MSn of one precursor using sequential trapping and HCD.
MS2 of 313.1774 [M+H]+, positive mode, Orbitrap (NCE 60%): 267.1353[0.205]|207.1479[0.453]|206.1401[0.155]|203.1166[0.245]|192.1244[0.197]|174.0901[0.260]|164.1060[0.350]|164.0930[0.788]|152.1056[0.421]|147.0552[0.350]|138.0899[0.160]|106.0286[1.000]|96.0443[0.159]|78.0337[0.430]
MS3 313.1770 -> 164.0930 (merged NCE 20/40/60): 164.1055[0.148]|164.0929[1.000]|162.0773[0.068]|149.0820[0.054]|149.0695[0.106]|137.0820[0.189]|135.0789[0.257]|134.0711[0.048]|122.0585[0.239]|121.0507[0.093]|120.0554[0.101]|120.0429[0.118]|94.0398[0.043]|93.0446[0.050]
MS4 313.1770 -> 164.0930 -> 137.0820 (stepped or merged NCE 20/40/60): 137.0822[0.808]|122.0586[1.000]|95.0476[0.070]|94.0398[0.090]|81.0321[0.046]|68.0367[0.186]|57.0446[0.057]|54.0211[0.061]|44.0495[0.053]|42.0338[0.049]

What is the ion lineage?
C16H21N6O+ -(C9H11NO)-> C7H10N5+ -(CHN)-> C6H9N4+
Q: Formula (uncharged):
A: C16H20N6O
Q: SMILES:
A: N(C(=O)c1cccnc1)c1cnc(N2CCCC2)nc1N(C)C
